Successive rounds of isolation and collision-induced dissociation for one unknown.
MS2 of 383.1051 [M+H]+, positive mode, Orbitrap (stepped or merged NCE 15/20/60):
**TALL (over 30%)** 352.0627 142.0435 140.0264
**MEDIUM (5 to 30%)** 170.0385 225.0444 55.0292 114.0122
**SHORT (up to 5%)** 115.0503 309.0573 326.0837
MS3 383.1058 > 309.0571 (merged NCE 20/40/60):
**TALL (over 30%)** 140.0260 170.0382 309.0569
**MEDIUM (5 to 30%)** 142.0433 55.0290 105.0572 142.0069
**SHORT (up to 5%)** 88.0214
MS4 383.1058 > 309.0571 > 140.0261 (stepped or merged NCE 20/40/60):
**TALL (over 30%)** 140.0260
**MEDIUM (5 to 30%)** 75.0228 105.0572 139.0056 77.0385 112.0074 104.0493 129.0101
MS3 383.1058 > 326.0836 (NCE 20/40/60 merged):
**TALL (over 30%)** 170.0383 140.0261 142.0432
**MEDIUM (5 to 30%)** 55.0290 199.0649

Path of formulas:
C15H20ClN6O2S+ -(C2H6N2O)-> C13H14ClN4OS+ -(C6H7N3OS)-> C7H7ClN+
C15H20ClN6O2S+ -(C2H3NO)-> C13H17ClN5OS+
Question: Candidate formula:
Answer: C15H19ClN6O2S
Question: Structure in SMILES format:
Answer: CCn1c(CNc2cccc(Cl)c2)nnc1SCC(=O)NC(=O)NC
Question: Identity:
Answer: N-[({5-[(3-chloroanilino)methyl]-4-ethyl-4H-1,2,4-triazol-3-yl}sulfanyl)acetyl]-N'-methylurea
